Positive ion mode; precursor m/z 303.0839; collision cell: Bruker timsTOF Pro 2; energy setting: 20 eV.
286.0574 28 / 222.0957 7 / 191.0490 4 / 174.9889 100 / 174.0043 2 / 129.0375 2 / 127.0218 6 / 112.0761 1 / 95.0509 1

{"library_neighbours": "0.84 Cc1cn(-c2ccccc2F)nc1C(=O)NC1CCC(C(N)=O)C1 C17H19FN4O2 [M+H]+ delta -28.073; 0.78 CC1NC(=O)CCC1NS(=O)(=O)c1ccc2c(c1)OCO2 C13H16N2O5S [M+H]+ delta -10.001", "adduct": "[M+H]+", "candidate_formulas": "C12H18N2O3S2 (+2.4 ppm), C8H14F3N4O3P (+3.5 ppm), C10H20FO5PS (+4.3 ppm), C8H18N2O8S (-5.8 ppm), C20H11FO2 (+7.7 ppm); 57 CHNOPSFCl formulas within 10 ppm", "formula": "C12H18N2O3S2", "precursor_ion": "C12H19N2O3S2+", "smiles": "Cc1cc(S(=O)(=O)NC2CCCC2C(N)=O)sc1C"}
